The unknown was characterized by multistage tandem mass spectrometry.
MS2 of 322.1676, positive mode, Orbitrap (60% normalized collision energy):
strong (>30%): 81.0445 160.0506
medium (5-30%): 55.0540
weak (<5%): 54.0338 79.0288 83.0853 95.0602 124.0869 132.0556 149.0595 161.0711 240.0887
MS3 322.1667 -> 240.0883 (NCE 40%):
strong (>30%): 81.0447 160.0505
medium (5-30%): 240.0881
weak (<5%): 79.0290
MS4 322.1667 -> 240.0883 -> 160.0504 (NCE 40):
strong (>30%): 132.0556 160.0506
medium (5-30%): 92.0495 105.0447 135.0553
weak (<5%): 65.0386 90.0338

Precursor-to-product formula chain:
C18H20N5O+ -(C6H10)-> C12H10N5O+ -(C4H4N2)-> C8H6N3O+
Q: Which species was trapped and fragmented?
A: [M+H]+
Q: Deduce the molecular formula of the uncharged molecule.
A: C18H19N5O
Q: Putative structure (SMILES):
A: c1cncnc1C(=O)Nc1nc2ccccc2n1C1CCCCC1
